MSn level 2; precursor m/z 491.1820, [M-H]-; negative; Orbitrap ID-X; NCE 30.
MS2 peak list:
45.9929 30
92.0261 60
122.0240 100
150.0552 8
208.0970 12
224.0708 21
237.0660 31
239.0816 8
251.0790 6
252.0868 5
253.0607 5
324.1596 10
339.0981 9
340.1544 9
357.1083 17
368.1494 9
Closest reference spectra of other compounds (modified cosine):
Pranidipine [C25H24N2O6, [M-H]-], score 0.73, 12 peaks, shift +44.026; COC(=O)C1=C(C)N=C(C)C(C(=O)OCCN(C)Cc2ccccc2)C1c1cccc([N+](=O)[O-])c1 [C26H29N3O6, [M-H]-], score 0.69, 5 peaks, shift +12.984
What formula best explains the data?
C27H28N2O7
Fragmentation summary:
237.0660 C14H9N2O2-, 122.0240 C6H4NO2-, 92.0261 C6H4O-
Unsaturation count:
15
Compound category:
Hydropyridines
What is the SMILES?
COCCOC(=O)C1=C(C)NC(C)=C(C(=O)OCC=Cc2ccccc2)C1c1cccc([N+](=O)[O-])c1
What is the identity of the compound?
cilnidipine
